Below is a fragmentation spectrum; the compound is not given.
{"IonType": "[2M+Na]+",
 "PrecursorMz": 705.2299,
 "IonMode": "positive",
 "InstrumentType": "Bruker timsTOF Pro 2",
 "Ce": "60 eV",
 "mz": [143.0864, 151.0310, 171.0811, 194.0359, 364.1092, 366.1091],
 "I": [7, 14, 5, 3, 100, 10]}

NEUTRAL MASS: 341.1198
PRECURSOR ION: C36H38N6NaO4S2+
FRAGMENTS: 364.1092 C18H19N3NaO2S+, 151.0310 C5H8N2NaS+
FORMULA: C18H19N3O2S
RDBE: 11
GROUPS: urea, benzene ring, furan, thiazole
SMILES: CN(Cc1nccs1)C(=O)NC(c1cc2ccccc2o1)C1CC1
